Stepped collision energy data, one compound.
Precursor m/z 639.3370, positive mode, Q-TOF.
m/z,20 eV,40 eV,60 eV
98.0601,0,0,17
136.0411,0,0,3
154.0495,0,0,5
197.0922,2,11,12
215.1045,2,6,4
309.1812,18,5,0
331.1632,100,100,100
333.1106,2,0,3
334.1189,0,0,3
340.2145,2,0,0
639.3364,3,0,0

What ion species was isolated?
[2M+Na]+
Which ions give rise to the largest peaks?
331.1632 C16H24N2NaO4+, 197.0922 C9H13N2O3+, 98.0601 C5H8NO+
Which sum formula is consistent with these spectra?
C16H24N2O4
Annotated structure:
O=C1CCC(=O)N1CCC(=O)N1CCOCC12CCCCC2
